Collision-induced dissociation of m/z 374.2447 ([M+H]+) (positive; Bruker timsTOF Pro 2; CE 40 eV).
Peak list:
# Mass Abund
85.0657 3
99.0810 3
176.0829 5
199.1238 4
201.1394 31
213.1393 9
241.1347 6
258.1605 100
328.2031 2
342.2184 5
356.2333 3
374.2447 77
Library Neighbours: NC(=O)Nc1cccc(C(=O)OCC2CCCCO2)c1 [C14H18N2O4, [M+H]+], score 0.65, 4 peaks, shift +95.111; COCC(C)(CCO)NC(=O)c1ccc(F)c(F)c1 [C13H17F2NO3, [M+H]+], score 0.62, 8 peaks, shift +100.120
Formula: C21H31N3O3
Fragments: 342.2184 C20H28N3O2+; 258.1605 C15H20N3O+; 241.1347 C15H17N2O+; 213.1393 C14H17N2+; 201.1394 C13H17N2+; 199.1238 C13H15N2+; 176.0829 C9H10N3O+
Smiles: COCC(C)(CCO)NC(=O)Cn1c(C2CCCCC2)nc2ccccc21
